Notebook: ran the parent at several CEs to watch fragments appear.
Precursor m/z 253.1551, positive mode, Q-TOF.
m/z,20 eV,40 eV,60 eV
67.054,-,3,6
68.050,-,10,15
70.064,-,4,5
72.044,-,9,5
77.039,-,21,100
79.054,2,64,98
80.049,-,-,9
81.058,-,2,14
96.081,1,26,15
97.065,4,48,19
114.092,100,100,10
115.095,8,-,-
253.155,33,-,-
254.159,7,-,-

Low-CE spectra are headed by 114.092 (C6H12NO+); high-CE spectra are headed by 77.039 (C6H5+).
Question: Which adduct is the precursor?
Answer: [M+H]+
Question: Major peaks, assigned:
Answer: 114.092 C6H12NO+; 97.065 C6H9O+; 96.081 C6H10N+; 81.058 C5H7N+; 79.054 C6H7+; 77.039 C6H5+; 68.050 C4H6N+
Question: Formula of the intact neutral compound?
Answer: C13H20N2O3
Question: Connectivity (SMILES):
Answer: O=C(NC1CC2CCC1O2)NC1CC2CCC1O2
Question: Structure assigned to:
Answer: 1,3-bis({7-oxabicyclo[2.2.1]heptan-2-yl})urea
